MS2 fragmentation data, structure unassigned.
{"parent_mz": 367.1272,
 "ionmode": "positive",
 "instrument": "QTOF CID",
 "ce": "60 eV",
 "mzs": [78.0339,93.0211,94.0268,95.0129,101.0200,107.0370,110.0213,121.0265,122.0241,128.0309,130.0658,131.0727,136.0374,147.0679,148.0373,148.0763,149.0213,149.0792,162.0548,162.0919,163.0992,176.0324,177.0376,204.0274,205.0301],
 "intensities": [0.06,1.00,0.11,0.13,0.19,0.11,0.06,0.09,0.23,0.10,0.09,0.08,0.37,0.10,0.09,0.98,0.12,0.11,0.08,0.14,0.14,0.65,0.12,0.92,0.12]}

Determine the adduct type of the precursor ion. [M+H]+
So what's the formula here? C18H17F3N2O3
Please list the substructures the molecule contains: amide, methoxy, benzene ring, pyridine, trifluoromethyl
SMILES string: c1c(OC)ccc2c1CCCN2C(=O)c1ccc(OCC(F)(F)F)nc1
Name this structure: 6-methoxy-1-[6-(2,2,2-trifluoroethoxy)pyridine-3-carbonyl]-1,2,3,4-tetrahydroquinoline
